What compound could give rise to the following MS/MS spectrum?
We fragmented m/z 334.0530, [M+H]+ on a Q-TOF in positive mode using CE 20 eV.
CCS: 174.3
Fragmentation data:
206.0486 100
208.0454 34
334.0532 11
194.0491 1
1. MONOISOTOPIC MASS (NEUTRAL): 333.0451
2. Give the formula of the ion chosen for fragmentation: C14H13ClN5OS+
3. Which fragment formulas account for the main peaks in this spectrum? 206.0486 C10H9ClN3+
4. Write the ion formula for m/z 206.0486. C10H9ClN3+
5. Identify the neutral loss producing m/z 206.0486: C4H4N2OS
6. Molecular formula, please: C14H12ClN5OS
7. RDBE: 11
8. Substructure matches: amide; pyridine; pyrazole; thiazole; aryl chloride
9. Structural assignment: c1cc(C)nc(-n2cc(Cl)cn2)c1CNC(=O)c1cscn1
